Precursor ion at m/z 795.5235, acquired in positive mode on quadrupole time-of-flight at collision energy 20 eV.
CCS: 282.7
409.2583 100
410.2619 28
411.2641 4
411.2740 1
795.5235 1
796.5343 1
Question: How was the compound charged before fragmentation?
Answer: [2M+Na]+
Question: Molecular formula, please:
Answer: C22H34N4O2
Question: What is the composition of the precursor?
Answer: C44H68N8NaO4+
